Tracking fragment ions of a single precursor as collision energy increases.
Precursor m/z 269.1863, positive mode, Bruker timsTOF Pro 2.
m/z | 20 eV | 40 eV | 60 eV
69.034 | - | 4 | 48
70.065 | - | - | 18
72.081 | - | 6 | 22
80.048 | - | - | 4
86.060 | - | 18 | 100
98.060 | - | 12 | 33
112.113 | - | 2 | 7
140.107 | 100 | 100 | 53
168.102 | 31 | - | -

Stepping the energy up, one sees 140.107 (C8H14NO+) lose its lead to 86.060 (C4H8NO+).
Adduct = [M+H]+
Fragments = 168.102 C9H14NO2+; 140.107 C8H14NO+; 98.060 C5H8NO+; 86.060 C4H8NO+; 72.081 C4H10N+; 70.065 C4H8N+; 69.034 C4H5O+
Formula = C14H24N2O3
Smiles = C1COC(CNC(=O)C(C(C)C)N2CCCC2=O)C1
